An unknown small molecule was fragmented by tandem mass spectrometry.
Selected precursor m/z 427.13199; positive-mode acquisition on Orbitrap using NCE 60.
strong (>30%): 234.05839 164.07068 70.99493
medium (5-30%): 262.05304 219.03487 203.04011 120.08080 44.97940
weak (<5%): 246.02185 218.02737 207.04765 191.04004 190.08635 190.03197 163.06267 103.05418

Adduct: [M+H]+
Precursor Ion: C22H23N2O5S+
Fragments: 234.05839 C12H12NO2S+, 164.07068 C9H10NO2+, 120.08080 C8H10N+
Formula: C22H22N2O5S
Rdbe: 13
Groups: carboxylic acid; amide; methoxy; benzene ring; thiazole
Smiles: COc1ccc(-c2nc(CC(=O)NC(Cc3ccccc3)C(=O)O)cs2)cc1OC
